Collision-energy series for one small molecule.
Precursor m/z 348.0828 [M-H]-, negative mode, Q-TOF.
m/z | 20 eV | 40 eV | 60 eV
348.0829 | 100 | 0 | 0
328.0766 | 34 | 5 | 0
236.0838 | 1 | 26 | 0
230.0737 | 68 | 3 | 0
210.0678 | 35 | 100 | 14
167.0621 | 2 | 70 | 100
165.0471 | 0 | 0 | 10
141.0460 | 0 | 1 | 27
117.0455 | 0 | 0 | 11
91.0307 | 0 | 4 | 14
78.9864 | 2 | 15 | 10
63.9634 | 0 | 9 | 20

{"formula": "C16H16FN3O3S", "smiles": "O=C(NC1CCS(=O)(=O)C1)c1cccnc1Nc1ccccc1F", "name": "N-(1,1-dioxo-1lambda6-thiolan-3-yl)-2-[(2-fluorophenyl)amino]pyridine-3-carboxamide"}
